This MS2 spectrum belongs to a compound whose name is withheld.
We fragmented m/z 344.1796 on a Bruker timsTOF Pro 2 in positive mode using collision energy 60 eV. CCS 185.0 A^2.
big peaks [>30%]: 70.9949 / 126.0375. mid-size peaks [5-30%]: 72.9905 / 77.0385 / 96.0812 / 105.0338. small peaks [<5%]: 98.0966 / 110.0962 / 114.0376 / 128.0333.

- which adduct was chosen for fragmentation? [M+H]+
- Determine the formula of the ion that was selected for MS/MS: C19H26N3OS+
- Assign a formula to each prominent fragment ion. 126.0375 C6H8NS+; 105.0338 C7H5O+; 96.0812 C6H10N+; 77.0385 C6H5+
- Precursor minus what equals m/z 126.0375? C13H18N2O
- Which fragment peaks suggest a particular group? 105.0338 = benzoyl; 77.0385 = phenyl
- What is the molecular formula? C19H25N3OS
- Unsaturation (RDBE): 9
- Groups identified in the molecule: amide, tertiary amine, benzene ring, piperidine, thiazole
- Annotation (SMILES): CCc1nc(CN2CCC(CNC(=O)c3ccccc3)CC2)cs1
